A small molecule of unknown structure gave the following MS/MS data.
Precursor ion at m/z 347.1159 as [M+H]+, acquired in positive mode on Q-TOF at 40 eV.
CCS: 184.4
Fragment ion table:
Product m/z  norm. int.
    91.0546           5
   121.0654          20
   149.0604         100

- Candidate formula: C18H19ClN2O3
- Elucidated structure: c1ccc(Cl)c(C(=O)NCCNC(=O)c2ccc(OC)cc2C)c1
